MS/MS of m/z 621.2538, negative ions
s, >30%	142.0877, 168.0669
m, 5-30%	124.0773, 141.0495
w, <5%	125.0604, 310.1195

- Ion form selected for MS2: [2M-H]-
- Formula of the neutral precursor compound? C14H21N3O3S
- Assign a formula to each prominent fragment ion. 168.0669 C8H10NO3-, 142.0877 C7H12NO2-, 141.0495 C6H9N2S-, 124.0773 C7H10NO-
- Which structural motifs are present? carboxylic acid, urea, thiazole
- Can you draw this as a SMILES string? CCc1nc(NC(=O)NC2CCC(C(=O)O)CC2)sc1C
- Instrument: Bruker timsTOF Pro 2
- CE: 60 eV
- Collision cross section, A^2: 257.4
